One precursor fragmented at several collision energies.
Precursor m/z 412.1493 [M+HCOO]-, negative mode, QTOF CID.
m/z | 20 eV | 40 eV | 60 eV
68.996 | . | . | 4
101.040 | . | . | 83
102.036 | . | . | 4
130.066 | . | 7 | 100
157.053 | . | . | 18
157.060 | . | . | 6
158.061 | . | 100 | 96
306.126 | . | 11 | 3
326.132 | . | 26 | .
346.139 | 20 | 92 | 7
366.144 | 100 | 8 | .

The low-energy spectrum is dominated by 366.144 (C18H19F3N3O2-), the high-energy spectrum by 130.066 (C9H8N-).
Fragments	366.144 C18H19F3N3O2-; 158.061 C10H8NO-; 157.053 C10H7NO-; 130.066 C9H8N-
Formula	C18H20F3N3O2
Smiles	Cn1cc(C(=O)NC2CCCN(CC(F)(F)F)C2)c2ccccc2c1=O
